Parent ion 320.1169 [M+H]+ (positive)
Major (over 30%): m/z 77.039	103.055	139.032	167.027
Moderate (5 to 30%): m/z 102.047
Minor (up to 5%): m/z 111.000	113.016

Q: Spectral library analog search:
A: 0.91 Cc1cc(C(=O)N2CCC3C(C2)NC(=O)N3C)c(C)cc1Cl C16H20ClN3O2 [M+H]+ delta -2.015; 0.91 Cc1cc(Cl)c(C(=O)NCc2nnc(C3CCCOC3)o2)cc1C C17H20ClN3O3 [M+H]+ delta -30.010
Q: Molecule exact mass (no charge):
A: 319.1088
Q: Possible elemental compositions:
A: C9H18ClN9S (+0.6 ppm), C16H18ClN3O2 (+2.7 ppm), C9H12F3N9O (-6.5 ppm), C11H16ClF2N7 (-8.6 ppm), C13H18FNO7 (+9.1 ppm); 55 CHNOPSFCl formulas within 10 ppm
Q: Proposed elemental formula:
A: C16H18ClN3O2
Q: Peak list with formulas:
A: 167.027 C9H8ClO+; 139.032 C8H8Cl+; 103.055 C8H7+
Q: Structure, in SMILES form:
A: Cc1noc(C2CCN(C(=O)c3cc(C)c(C)cc3Cl)C2)n1
Q: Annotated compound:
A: 5-[1-(2-chloro-4,5-dimethylbenzoyl)pyrrolidin-3-yl]-3-methyl-1,2,4-oxadiazole
Q: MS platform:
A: Bruker timsTOF Pro 2
Q: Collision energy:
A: 60 eV
Q: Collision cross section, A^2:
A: 173.6
